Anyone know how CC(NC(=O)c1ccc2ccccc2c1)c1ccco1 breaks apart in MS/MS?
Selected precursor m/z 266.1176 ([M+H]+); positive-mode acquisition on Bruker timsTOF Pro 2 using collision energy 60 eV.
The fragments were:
strong (>30%): 127.0545 [C10H7+] 95.0496 [C6H7O+]
medium (5-30%): 128.0627 [C10H8+] 67.0541 [C5H7+] 65.0382 [C5H5+] 77.0403 [C6H5+]
weak (<5%): 129.0711 [C10H9+] 103.0440 126.0441
